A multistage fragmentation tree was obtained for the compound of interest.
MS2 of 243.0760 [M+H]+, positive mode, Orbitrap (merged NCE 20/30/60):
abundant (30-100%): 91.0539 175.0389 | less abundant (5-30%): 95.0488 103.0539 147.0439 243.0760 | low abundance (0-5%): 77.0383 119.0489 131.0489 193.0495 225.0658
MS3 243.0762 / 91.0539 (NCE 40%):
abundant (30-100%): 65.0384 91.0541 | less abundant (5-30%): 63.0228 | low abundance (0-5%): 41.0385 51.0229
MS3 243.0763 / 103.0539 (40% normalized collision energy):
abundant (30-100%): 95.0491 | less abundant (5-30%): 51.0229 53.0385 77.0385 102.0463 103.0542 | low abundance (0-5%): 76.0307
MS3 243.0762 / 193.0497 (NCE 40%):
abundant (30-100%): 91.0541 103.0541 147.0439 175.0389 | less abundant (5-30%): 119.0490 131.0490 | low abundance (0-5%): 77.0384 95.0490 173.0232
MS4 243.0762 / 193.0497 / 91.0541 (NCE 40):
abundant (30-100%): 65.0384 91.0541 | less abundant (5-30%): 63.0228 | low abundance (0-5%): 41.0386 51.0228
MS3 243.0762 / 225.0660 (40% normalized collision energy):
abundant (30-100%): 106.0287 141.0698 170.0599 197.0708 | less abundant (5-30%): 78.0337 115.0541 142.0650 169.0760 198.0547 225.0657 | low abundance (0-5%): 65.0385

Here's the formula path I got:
C13H11N2O3+, minus C6H4N2O3 gives C7H7+
C13H11N2O3+, minus C5H4N2O3 gives C8H7+
C13H11N2O3+, minus H2O gives C13H9N2O2+
FORMULA: C13H10N2O3
SMILES: c1(C(=O)O)oc2ccccc2c1Cn1cccn1
